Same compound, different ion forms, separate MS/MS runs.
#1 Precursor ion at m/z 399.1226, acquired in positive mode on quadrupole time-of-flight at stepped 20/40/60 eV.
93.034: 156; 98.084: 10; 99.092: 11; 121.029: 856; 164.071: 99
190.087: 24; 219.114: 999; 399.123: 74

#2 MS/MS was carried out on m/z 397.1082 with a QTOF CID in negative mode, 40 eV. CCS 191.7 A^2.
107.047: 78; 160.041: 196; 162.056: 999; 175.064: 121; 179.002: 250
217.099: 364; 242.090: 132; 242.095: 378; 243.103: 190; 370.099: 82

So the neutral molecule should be 398.1153 from 399.1226 as [M+H]+, 398.1155 from 397.1082 as [M-H]-.
Question: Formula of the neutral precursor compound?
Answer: C20H19ClN4O3
Question: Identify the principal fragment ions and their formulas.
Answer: from the [M+H]+ precursor, 219.114 C12H15N2O2+, 164.071 C9H10NO2+, 121.029 C7H5O2+, 93.034 C6H5O+
Question: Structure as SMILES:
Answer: O=C(c1cccc(O)c1)N1CCN(Cc2nnc(-c3ccccc3Cl)o2)CC1
